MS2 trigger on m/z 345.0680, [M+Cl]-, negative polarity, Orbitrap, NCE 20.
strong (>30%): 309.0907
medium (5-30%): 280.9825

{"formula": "C14H18N2O4S", "smiles": "COC(=O)c1csc(NC(=O)C2(C)CCN(C(C)=O)C2)c1"}
